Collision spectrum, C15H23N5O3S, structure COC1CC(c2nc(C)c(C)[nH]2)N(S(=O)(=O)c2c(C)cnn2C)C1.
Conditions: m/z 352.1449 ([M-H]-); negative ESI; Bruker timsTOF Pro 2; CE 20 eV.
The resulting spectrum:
DOMINANT, >30%	159.0233 [C5H7N2O2S-], 320.1194 [C14H18N5O2S-]
INTERMEDIATE, 5-30%	133.0771 [C8H9N2-], 352.1441 [C15H22N5O3S-]
MINOR, <5%	95.0610 [C5H7N2-], 174.0343 [C5H8N3O2S-]
Collision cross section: 183.1
